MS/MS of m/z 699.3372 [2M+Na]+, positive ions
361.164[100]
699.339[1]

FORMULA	C19H22N4O2
FRAGMENTS	361.164 C19H22N4NaO2+
INSTRUMENT	Bruker timsTOF Pro 2
COLLISION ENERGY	20 eV
CCS	265.7
